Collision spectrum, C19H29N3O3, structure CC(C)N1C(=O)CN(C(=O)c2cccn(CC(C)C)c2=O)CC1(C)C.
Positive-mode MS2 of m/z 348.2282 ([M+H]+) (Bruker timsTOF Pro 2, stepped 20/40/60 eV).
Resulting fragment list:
strong (>30%): 122.0244 [C6H4NO2+] 178.0870 [C10H12NO2+] 348.2290 [C19H30N3O3+]
medium (5-30%): 94.0292 [C5H4NO+] 261.1605 [C15H21N2O2+] 289.1555 [C16H21N2O3+]
weak (<5%): 196.0977
CCS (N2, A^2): 187.3
